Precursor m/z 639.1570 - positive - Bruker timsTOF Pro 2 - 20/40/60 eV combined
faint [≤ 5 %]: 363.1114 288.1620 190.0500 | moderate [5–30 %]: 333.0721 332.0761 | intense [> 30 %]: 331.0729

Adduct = [2M+Na]+
Formula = C14H16N2O4S
Rdbe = 8
Name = N-(4-cyclopropyl-1,2-oxazol-3-yl)-2-(methoxymethyl)benzene-1-sulfonamide
Smiles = COCc1ccccc1S(=O)(=O)Nc1nocc1C1CC1
